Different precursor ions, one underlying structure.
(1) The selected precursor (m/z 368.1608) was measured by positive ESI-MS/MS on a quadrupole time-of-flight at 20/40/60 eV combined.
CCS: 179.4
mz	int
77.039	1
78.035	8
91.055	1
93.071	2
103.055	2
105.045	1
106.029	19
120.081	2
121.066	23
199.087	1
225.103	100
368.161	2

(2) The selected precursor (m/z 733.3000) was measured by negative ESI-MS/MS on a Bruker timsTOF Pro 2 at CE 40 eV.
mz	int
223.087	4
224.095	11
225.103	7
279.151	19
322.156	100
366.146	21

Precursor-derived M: 367.1535 from 368.1608 as [M+H]+, 367.1536 from 733.3000 as [2M-H]-.
What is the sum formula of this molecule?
C20H21N3O4
Main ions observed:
from the [2M-H]- precursor, 366.146 C20H20N3O4-; 322.156 C19H20N3O2-; 225.103 C14H13N2O-; 223.087 C14H11N2O-
Candidate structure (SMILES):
CC(NC(=O)C1(C(=O)O)CCC1)c1ccc(NC(=O)c2ccncc2)cc1
